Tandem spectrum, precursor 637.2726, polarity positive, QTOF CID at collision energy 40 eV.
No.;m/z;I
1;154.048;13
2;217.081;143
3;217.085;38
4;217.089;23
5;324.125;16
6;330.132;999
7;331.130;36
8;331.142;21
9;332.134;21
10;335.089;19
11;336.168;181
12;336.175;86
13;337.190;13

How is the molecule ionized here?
[2M+Na]+
So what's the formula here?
C16H21NO5
Which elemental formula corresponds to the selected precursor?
C32H42N2NaO10+
Elucidated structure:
OC(=O)C1COCCN1C(=O)CCOc1cc(C)cc(C)c1
